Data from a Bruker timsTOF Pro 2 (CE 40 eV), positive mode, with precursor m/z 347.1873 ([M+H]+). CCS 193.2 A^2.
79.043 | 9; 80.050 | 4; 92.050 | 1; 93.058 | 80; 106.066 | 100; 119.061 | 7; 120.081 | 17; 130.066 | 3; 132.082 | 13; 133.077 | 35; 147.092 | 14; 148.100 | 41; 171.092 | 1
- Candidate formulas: C15H27ClF4N2 (+0.4 ppm), C21H22N4O (+1.9 ppm), C17H27FO6 (+2.5 ppm); 45 CHNOPSFCl formulas within 10 ppm
- Formula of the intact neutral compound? C21H22N4O
- Calculated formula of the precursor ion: C21H23N4O+
- Major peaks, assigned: 148.100 C9H12N2+; 147.092 C9H11N2+; 133.077 C8H9N2+; 132.082 C9H10N+; 120.081 C8H10N+; 106.066 C7H8N+; 93.058 C6H7N+; 79.043 C5H5N+
- Any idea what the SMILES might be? C1CC(N(Cc2ccncc2)C2CC2)C(=O)N(c2ccc(C#N)cc2)C1
- Which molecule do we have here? 4-(3-{cyclopropyl[(pyridin-4-yl)methyl]amino}-2-oxopiperidin-1-yl)benzonitrile
